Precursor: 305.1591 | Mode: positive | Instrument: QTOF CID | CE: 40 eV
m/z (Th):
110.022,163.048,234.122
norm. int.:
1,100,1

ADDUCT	[M+H]+
FORMULA	C13H19F3N4O
PRECURSOR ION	C13H20F3N4O+
SMILES	CCC1C(=O)NCCCN1Cc1cc(C(F)(F)F)nn1C
